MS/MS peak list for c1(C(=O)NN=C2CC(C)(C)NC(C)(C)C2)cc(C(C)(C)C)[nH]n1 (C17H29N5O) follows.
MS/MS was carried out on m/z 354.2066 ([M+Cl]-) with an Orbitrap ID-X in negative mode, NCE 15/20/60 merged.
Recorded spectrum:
354.2036:85.3  318.2283:100.0  145.0398:9.4  123.0917:28.2  41.9979:26.4
